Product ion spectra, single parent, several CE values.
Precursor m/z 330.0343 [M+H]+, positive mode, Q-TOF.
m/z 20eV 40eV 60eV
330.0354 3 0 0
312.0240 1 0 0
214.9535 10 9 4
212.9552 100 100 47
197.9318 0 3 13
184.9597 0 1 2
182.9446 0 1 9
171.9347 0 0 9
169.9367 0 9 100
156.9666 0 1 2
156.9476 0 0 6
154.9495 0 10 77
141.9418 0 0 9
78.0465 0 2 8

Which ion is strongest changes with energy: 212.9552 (C8H6BrO2+) at the low end, 169.9367 (C6H3BrO+) at the high end.
{"fragments": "212.9552 C8H6BrO2+; 197.9318 C7H3BrO2+; 169.9367 C6H3BrO+; 154.9495 C6H4Br+", "formula": "C13H16BrNO4", "smiles": "CCN(CCC(=O)O)C(=O)c1ccc(Br)cc1OC"}
